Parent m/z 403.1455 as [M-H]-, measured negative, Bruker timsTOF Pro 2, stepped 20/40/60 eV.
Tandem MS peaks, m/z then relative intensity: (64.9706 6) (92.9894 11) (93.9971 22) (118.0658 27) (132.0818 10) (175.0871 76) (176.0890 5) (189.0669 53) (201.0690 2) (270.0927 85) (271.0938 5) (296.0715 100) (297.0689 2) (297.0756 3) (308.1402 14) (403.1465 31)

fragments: 296.0715 C12H14N3O4S-, 189.0669 C10H9N2O2-, 175.0871 C10H11N2O-, 118.0658 C8H8N-, 93.9971 CH4NO2S-
formula: C19H24N4O4S
smiles: CNS(=O)(=O)Cc1ccc(CNC(=O)CNC(=O)NCc2ccccc2)cc1
